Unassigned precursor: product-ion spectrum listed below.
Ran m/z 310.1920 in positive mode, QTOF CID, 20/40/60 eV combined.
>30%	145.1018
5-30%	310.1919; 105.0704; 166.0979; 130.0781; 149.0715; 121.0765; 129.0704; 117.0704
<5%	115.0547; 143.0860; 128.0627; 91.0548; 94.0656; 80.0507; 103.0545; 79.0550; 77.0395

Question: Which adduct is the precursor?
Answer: [M+H]+
Question: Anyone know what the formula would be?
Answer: C19H23N3O
Question: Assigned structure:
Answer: Cc1ccc2c(c1)C(NC(=O)C1CC1c1cnn(C)c1)CCC2
